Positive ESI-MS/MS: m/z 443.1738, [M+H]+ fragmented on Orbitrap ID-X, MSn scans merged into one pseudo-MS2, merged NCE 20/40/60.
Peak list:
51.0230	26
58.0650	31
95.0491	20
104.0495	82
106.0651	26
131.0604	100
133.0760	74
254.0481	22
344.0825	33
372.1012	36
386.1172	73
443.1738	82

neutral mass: 442.1673
precursor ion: C25H24ClN6+
fragments: 386.1172 C22H17ClN5+, 372.1012 C21H15ClN5+, 344.0825 C20H13ClN4+
formula: C25H23ClN6
rdbe: 17
groups: tertiary amine; aniline nitrogen; benzene ring; piperazine; imidazole; aryl chloride
smiles: CN1CCN(c2ccc3nc(-c4ccc5nc(-c6ccc(Cl)cc6)[nH]c5c4)[nH]c3c2)CC1
